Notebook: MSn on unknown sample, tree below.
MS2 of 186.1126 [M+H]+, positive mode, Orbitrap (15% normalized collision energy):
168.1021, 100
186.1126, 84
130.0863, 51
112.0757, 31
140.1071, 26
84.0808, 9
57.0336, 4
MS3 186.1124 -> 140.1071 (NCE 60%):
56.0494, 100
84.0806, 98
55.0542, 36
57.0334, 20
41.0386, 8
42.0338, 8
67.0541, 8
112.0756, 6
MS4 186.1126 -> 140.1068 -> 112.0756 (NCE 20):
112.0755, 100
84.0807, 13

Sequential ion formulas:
C9H16NO3+ -(CH2O2)-> C8H14NO+ -(C2H4)-> C6H10NO+
FORMULA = C9H15NO3
SMILES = CCC(=O)N1CCCC(C(=O)O)C1
